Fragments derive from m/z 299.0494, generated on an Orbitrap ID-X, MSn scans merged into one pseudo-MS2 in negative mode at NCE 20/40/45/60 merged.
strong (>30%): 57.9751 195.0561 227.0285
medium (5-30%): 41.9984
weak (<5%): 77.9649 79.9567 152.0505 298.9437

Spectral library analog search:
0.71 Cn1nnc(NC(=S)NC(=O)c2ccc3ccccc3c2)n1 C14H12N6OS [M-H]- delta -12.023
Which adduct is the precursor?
[M-H]-
Deduce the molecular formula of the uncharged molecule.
C15H12N2O3S
Substructures:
carboxylic acid, thioether, benzene ring
What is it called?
3-((5-(Naphthalen-2-yl)-1,3,4-oxadiazol-2-yl)thio)propanoic acid
Structure, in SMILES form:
O=C(O)CCSc1nnc(-c2ccc3ccccc3c2)o1
